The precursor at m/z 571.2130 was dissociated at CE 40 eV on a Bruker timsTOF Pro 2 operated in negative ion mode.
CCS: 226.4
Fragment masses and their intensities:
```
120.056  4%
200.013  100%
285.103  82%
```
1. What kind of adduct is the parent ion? [2M-H]-
2. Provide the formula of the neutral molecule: C11H18N4O3S
3. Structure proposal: CCc1nnc(S(=O)(=O)CC(=O)N2CCCCC2)[nH]1
4. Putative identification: 2-[(5-ethyl-4H-1,2,4-triazol-3-yl)sulfonyl]-1-(piperidin-1-yl)ethan-1-one
